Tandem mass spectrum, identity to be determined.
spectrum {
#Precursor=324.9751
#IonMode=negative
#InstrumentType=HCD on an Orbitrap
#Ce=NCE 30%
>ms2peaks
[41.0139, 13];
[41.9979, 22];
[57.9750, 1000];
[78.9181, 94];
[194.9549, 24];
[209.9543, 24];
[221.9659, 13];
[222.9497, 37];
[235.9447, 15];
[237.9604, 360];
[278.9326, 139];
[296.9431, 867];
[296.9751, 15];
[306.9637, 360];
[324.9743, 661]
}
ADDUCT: [M-H]-
FORMULA: C11H11BrN4OS
CLASS: Aryl thioethers
SMILES: CCSc1nc(=O)c(-c2cc(Br)ccc2N)n[nH]1
